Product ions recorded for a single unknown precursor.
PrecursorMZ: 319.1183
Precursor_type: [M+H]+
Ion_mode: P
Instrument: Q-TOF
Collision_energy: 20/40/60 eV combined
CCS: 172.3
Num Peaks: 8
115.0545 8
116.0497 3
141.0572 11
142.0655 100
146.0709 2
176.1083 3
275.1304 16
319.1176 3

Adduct [M+H]+ -> M = 319.1183 - 1.0073 = 318.1110 Da
10 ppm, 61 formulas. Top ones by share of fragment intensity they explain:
C18H14N4O2 -2.1 ppm, 100%
C9H16FN8O2P -2.4 ppm, 100%
C15H15FN4O3 -5.6 ppm, 100%
Candidate C18H14N4O2 preferred (-2.1 ppm, RDBE 14); candidates such as C15H15FN4O3 achieve the same coverage only with more heteroatom kinds.
Peak-by-peak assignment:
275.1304 C17H15N4+, loss of carbon dioxide (CO2)
142.0655 C10H8N+, loss of C8H7N3O2
141.0572 C10H7N+, loss of C8H8N3O2
Substructures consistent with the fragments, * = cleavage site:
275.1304 *c1n[nH]c2ccc(NCc3cccc4cccnc34)cc12
142.0655 *Cc1cccc2cccnc12
141.0572 *Cc1cccc2cccnc12
Verdict: O=C(O)c1n[nH]c2ccc(NCc3cccc4cccnc34)cc12 (formula C18H14N4O2).
